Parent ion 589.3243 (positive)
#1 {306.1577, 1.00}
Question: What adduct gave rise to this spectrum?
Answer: [2M+Na]+
Question: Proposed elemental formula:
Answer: C17H21N3O
Question: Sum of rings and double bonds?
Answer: 9
Question: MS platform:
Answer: Bruker timsTOF Pro 2
Question: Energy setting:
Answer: 20/40/60 eV combined
Question: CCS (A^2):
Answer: 243.4
